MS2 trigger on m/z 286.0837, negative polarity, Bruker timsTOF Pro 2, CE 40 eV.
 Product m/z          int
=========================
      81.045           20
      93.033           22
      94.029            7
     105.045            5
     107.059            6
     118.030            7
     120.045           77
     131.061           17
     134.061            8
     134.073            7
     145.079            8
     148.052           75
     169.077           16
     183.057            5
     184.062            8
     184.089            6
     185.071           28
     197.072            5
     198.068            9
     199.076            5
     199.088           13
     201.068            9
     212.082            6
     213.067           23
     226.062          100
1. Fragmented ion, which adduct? [M-H]-
2. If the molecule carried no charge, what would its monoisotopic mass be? 287.0906
3. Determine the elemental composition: C14H13N3O4
4. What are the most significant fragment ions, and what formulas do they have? 226.062 C12H8N3O2-; 213.067 C12H9N2O2-; 198.068 C11H8N3O-; 148.052 C7H6N3O-; 134.061 C8H8NO-; 120.045 C7H6NO-; 93.033 C6H5O-; 81.045 C4H5N2-
5. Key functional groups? carboxylic acid; amide; furan
6. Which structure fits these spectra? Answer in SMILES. Cc1ccc(C(=O)N2CCc3occc3C2C(=O)O)nn1
7. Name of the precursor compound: 5-(6-methylpyridazine-3-carbonyl)-4H,5H,6H,7H-furo[3,2-c]pyridine-4-carboxylic acid
